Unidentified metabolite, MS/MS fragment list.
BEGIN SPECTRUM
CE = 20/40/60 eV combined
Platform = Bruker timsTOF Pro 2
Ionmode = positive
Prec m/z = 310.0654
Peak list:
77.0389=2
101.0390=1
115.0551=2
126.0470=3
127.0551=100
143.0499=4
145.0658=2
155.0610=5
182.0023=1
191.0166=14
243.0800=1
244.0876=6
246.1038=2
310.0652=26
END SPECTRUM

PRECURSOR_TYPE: [M+H]+. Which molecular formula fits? C16H11N3O2S. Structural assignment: N#Cc1cccnc1NS(=O)(=O)c1cccc2ccccc12.
